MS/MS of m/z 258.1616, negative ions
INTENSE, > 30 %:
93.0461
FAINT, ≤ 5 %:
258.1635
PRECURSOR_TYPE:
[M-H]-
Formulas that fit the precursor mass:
C15H21N3O (+1.6 ppm), C12H22FN3O2 (-2.8 ppm), C13H26NO2P (-4.8 ppm), C10H21F4N3 (+6.6 ppm), C8H18FN9 (+7.5 ppm); 6 CHNOPSFCl formulas within 10 ppm
Give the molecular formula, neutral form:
C15H21N3O
Assign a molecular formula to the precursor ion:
C15H20N3O-
Q: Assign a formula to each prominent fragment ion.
93.0461 C5H5N2-
Annotated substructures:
urea, pyridine
SMILES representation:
O=C(Nc1cccnc1)NC1CCCC(C2CC2)C1
Instrument:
Bruker timsTOF Pro 2
Which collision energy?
20/40/60 eV combined
Collision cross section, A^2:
172.0
